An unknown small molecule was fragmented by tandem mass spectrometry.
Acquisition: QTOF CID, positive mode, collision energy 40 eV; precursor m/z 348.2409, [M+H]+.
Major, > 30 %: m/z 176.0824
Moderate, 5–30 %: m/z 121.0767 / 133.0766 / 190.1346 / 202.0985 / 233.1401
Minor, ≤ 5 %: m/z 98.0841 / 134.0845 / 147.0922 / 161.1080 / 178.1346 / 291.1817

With [M+H]+ as the ion type, we get M = 348.2409 - 1.0073 = 347.2336.
13 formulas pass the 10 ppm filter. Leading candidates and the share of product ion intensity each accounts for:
C18H29N5O2 +4.3 ppm, 99%
C13H30ClN9 +6.8 ppm, 69%
C23H29N3 -7.3 ppm, 28%
We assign C18H29N5O2, which fits the MS/MS peaks best (+4.3 ppm; RDBE = 7).
Here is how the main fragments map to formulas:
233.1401 C12H17N4O+, loss of C6H13NO
202.0985 C11H12N3O+, loss of C7H18N2O
190.1346 C11H16N3+, loss of C7H14N2O2
176.0824 C9H10N3O+, loss of C9H20N2O
134.0845 C8H10N2+, loss of C10H20N3O2
133.0766 C8H9N2+, loss of C10H21N3O2
121.0767 C7H9N2+, loss of C11H21N3O2
Annotation: COC1CCCN(C(=O)NCc2ccc(N3CCN(C)CC3)nc2)C1, C18H29N5O2
